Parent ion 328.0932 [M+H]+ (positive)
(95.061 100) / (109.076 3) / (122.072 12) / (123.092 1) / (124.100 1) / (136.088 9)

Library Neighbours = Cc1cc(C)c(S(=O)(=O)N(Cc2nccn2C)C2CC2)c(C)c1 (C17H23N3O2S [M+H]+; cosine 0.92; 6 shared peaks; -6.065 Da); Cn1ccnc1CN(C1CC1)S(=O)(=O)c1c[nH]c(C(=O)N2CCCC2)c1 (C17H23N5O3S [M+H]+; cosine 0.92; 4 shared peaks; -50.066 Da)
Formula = C14H15F2N3O2S
Precursor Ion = C14H16F2N3O2S+
Fragments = 95.061 C5H7N2+
Rdbe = 8
Smiles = Cn1ccnc1CN(C1CC1)S(=O)(=O)c1cc(F)ccc1F
Instrument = Bruker timsTOF Pro 2
Collision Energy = 40 eV
Ccs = 164.8
